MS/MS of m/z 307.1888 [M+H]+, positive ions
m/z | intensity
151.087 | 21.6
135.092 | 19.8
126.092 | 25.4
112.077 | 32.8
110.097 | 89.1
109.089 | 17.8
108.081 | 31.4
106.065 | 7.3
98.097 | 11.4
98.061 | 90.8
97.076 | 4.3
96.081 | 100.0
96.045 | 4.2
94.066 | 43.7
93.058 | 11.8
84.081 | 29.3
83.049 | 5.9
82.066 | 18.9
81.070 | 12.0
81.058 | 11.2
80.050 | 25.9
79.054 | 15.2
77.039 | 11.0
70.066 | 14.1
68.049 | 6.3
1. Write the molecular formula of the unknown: C14H22N6O2
2. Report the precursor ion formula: C14H23N6O2+
3. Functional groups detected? alcohol; tertiary amine; piperidine
4. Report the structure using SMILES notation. C1CN(Cc2noc(CCC)n2)CC(O)(Cn2ccnn2)C1
5. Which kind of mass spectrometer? Bruker timsTOF Pro 2
6. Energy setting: 60 eV
